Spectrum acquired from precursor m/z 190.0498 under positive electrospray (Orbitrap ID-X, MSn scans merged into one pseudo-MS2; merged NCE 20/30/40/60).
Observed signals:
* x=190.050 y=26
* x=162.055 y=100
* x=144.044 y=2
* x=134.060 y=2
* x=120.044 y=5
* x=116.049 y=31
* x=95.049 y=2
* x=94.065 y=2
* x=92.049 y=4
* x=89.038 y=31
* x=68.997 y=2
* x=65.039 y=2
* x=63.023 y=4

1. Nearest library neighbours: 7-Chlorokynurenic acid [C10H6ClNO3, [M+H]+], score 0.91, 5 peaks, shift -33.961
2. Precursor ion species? [M+H]+
3. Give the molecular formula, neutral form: C10H7NO3
4. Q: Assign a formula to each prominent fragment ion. 162.055 C9H8NO2+, 116.049 C8H6N+
5. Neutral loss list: CO (carbon monoxide) to 162.055
6. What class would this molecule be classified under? Quinolines and derivatives / Quinoline carboxylic acids
7. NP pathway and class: Alkaloids / Anthranilic acid alkaloids / Acridone alkaloids
8. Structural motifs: carboxylic acid; benzene ring; pyridine
9. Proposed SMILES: c1cccc2c(=O)cc(C(=O)O)[nH]c12
10. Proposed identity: kynurenic acid
11. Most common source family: Hominidae
